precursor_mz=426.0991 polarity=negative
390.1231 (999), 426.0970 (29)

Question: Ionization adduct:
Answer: [M+Cl]-
Question: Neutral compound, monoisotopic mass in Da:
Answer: 391.1299
Question: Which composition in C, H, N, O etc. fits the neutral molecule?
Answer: C19H22ClN3O4
Question: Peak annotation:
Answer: 390.1231 C19H21ClN3O4-
Question: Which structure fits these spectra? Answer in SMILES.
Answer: COCC1(O)CCN(C(=O)Nc2ccnc(Oc3ccccc3Cl)c2)CC1
Question: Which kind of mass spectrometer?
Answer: Orbitrap ID-X
Question: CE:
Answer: 15% (normalized)
